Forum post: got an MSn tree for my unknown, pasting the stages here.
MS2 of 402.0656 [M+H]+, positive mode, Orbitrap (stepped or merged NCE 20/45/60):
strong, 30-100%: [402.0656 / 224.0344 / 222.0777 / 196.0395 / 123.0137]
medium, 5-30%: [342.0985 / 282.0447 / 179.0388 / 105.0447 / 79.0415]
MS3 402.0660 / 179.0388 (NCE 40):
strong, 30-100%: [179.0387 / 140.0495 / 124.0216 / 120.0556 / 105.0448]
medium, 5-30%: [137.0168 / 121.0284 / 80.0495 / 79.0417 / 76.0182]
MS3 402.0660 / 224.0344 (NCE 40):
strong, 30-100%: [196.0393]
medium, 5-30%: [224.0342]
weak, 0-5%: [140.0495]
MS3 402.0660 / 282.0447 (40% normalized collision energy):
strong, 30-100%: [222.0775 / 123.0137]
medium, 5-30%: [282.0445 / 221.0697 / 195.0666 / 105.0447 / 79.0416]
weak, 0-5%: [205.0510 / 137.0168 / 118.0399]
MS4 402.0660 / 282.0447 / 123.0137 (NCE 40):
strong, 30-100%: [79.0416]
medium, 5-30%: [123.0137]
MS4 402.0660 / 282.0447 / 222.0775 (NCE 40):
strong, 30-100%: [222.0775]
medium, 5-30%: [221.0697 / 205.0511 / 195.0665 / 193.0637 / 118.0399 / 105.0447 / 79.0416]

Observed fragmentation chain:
C20H12N5O3S+, minus C13H5NO3 gives C7H7N4S+
C20H12N5O3S+, minus C7H6N4S gives C13H6NO3+
So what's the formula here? C20H11N5O3S. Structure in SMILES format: N=C1C(=Cc2coc3ccccc3c2=O)C(=O)N=C2SC(c3ccncc3)=NN12.
